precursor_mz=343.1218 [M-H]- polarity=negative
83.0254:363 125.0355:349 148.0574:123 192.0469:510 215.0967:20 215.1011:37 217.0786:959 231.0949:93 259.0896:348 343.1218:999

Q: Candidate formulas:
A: C17H17FN4O3 (+1.8 ppm), C17H25FO2S2 (+3.1 ppm), C12H18ClFN8O (+4.3 ppm), C15H27Cl2FO3 (-8.9 ppm), C15H25N2O3PS (-9.5 ppm); 71 CHNOPSFCl formulas within 10 ppm
Q: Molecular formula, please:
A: C17H17FN4O3
Q: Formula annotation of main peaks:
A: 259.0896 C14H12FN2O2-, 217.0786 C12H10FN2O-, 148.0574 C9H7FN-, 125.0355 C5H5N2O2-, 83.0254 C3H3N2O-
Q: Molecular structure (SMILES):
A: Cc1nnc(C2CN(C(=O)c3cc4c(C)cc(F)cc4[nH]3)CCO2)o1
Q: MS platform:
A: Bruker timsTOF Pro 2
Q: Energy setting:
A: 20 eV
Q: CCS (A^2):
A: 178.9
